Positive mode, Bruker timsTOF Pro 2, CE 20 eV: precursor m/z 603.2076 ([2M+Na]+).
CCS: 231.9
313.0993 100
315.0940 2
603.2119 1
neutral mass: 290.1089
formula: C15H18N2O2S
precursor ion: C30H36N4NaO4S2+
